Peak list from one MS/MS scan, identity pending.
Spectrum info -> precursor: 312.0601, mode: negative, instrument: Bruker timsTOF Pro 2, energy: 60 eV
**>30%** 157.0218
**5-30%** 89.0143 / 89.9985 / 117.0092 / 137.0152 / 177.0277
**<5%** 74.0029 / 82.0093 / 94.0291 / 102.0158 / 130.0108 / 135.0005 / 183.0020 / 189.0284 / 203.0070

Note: [M-H]- assumed; M = 312.0601 + 1.0073 = 313.0674 Da.
Neutral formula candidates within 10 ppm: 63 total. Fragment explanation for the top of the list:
C13H10F3N3O3 -0.2 ppm, 100%
C14H14F2NO3P -1.8 ppm, 100%
C16H9F2N3O2 +3.5 ppm, 100%
C11H10ClF2N7 +6.2 ppm, 100%
C13H10F3N3O3 and C16H9F2N3O2 tie on the fragments. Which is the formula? C13H10F3N3O3 (-0.2 ppm, RDBE 9).
Assigned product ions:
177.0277 C6H4F3N2O-, loss of C7H5NO2
157.0218 C6H3F2N2O-, loss of C7H6FNO2
137.0152 C6H2FN2O-, loss of C7H7F2NO2
117.0092 C6HN2O-, loss of C7H8F3NO2
94.0291 C5H4NO-, loss of C8H5F3N2O2
89.9985 C5NO-, loss of C8H9F3N2O2
89.0143 C5HN2-, loss of C8H8F3NO3
Assigned: 2-(2-oxo-1,2-dihydropyridin-1-yl)-N-[2-oxo-5-(trifluoromethyl)-1,2-dihydropyridin-3-yl]acetamide / C13H10F3N3O3 / O=C(Cn1ccccc1=O)Nc1cc(C(F)(F)F)c[nH]c1=O
